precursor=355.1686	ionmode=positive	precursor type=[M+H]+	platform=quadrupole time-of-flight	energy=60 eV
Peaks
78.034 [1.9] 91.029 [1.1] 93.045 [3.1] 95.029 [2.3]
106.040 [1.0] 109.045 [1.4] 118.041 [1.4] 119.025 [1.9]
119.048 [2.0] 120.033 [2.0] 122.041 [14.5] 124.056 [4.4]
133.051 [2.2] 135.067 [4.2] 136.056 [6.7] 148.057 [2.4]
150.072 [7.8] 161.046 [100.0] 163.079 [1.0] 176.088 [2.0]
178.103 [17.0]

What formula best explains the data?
C18H19FN6O
Proposed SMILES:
C1CCN(c2ccccc2F)CC1NC(=O)Nc1nc2ccccn2n1
Structure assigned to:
1-[1-(2-fluorophenyl)piperidin-3-yl]-3-{[1,2,4]triazolo[1,5-a]pyridin-2-yl}urea
